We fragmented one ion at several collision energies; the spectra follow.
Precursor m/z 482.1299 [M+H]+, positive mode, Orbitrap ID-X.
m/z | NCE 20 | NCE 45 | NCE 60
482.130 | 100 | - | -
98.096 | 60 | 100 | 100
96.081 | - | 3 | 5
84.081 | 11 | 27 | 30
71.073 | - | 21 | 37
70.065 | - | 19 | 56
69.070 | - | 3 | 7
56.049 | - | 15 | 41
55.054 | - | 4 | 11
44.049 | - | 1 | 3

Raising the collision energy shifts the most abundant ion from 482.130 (C25H25ClN3O3S+) to 98.096 (C6H12N+).
Fragments	98.096 C6H12N+; 84.081 C5H10N+; 71.073 C4H9N+; 70.065 C4H8N+; 56.049 C3H6N+; 55.054 C4H7+
Formula	C25H24ClN3O3S
Smiles	COc1cc(-n2cnc3cc(-c4ccc(Cl)cc4)sc3c2=O)ccc1OCCN1CCCC1
